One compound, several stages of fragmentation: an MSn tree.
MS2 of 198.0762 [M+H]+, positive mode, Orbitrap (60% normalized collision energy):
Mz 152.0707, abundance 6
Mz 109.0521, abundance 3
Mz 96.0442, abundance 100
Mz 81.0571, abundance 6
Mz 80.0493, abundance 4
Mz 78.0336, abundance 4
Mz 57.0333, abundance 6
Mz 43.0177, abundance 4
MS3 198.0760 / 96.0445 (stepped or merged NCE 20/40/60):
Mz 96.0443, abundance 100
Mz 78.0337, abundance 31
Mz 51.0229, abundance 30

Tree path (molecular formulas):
C9H12NO4+, minus C4H6O3 gives C5H6NO+
Q: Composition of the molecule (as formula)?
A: C9H11NO4
Q: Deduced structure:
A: CC(O)(Cn1ccccc1=O)C(=O)O
